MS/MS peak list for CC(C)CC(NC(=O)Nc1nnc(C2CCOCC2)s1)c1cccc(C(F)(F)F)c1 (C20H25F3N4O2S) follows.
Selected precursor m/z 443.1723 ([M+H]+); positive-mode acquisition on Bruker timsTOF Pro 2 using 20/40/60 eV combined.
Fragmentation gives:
153.050 / 38 | 159.043 / 40 C8H6F3+ | 168.060 / 79 | 173.058 / 121 C9H8F3+ | 186.070 / 1000
212.050 / 41 | 229.077 / 208 | 443.173 / 381 C20H26F3N4O2S+
